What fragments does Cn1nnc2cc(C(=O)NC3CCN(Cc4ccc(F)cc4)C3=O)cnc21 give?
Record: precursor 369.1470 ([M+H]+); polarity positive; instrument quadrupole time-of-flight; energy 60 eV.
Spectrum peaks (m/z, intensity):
64.0185 11
78.0342 32
83.0294 11
93.0216 6
105.0456 38
106.0297 17
109.0456 100
133.0408 38
Collision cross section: 192.5
